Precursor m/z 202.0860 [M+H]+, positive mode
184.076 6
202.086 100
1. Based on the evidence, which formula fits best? C12H11NO2
2. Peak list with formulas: 184.076 C12H10NO+
3. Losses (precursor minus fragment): H2O (water) to 184.076
4. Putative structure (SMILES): Cc1nc2ccccc2c(C)c1C(=O)O
5. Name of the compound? 2,4-dimethylquinoline-3-carboxylic Acid
6. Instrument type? Orbitrap ID-X
7. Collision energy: 20% (normalized)
